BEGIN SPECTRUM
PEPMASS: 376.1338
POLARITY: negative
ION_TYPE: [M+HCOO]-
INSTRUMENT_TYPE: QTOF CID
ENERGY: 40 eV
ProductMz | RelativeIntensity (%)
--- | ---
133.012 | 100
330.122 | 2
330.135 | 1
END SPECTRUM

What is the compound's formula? C17H21N3O2S
Proposed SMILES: CNC(=O)CN1CCC(NC(=O)c2csc3ccccc23)CC1
